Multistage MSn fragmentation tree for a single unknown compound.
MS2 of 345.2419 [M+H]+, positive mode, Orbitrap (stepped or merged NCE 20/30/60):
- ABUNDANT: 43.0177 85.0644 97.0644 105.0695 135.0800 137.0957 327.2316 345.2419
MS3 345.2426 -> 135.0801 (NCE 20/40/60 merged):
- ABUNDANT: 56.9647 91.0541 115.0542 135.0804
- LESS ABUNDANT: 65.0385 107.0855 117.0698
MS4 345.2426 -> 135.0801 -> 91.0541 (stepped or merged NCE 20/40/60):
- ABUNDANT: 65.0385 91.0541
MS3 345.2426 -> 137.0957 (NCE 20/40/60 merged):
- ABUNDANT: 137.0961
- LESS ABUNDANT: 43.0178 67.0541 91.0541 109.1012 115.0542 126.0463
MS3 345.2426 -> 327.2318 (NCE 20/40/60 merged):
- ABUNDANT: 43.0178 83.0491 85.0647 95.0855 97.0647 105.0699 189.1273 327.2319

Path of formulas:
C22H33O3+ -(C13H22O2)-> C9H11O+ -(C2H4O)-> C7H7+
C22H33O3+ -(C13H20O2)-> C9H13O+
C22H33O3+ -(H2O)-> C22H31O2+
formula	C22H32O3
class	Steroids and steroid derivatives / Pregnane steroids
smiles	CC(=O)C1CCC2C3CC(C)C4=CC(=O)CCC4(C)C3C(O)CC12C
name	medrysone
